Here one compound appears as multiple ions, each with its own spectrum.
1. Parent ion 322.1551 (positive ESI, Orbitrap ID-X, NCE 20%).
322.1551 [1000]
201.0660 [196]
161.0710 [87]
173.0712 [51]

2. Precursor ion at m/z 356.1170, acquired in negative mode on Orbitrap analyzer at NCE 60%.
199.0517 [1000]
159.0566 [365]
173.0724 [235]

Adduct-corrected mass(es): 321.1478 from 322.1551 as [M+H]+, 321.1476 from 356.1170 as [M+Cl]-.
Formula: C19H19N3O2
Fragments: from the [M+Cl]- precursor, 199.0517 C11H7N2O2-; 173.0724 C10H9N2O-; 159.0566 C9H7N2O-
Smiles: CCc1ccccc1NC(=O)COc1nc(C)nc2ccccc12
